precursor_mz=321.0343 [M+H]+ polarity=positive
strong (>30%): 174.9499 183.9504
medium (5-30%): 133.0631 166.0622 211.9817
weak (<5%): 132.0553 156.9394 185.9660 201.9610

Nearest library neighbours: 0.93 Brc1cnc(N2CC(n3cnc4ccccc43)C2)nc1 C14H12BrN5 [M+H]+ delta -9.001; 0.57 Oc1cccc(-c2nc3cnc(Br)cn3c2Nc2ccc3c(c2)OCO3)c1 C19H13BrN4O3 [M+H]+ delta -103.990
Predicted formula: C13H13BrN4O
Annotate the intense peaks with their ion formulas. 211.9817 C7H7BrN3+, 183.9504 C5H3BrN3+, 133.0631 C7H7N3+
IHD? 9
What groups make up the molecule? pyridine; pyrimidine; aryl bromide
Annotated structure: Cc1cc(OC2CN(c3ncc(Br)cn3)C2)ccn1
Which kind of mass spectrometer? Orbitrap ID-X
Which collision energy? 60% (normalized)
